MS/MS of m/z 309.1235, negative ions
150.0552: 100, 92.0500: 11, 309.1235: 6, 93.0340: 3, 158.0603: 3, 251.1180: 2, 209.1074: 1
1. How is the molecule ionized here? [M-H]-
2. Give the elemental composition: C18H18N2O3
3. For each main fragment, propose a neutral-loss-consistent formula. 150.0552 C8H8NO2-; 93.0340 C6H5O-; 92.0500 C6H6N-
4. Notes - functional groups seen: amide; lactam; benzene ring
5. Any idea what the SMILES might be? O=C(COc1ccccc1)NC1CC(=O)N(c2ccccc2)C1
6. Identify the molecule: N-(5-oxo-1-phenylpyrrolidin-3-yl)-2-phenoxyacetamide
7. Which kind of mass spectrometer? Orbitrap ID-X
8. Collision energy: NCE 20
